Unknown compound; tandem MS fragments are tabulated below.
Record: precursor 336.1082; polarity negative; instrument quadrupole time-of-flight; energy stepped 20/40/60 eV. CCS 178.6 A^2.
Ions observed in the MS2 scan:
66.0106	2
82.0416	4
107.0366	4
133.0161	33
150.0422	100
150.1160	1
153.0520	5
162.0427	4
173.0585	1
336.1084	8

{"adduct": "[M-H]-", "formula": "C15H14F3N5O", "name": "6-({2-[4-(trifluoromethyl)phenyl]propyl}amino)-1H,4H,7H-pyrazolo[3,4-d]pyrimidin-4-one", "smiles": "CC(CNc1nc(=O)c2cn[nH]c2[nH]1)c1ccc(C(F)(F)F)cc1"}
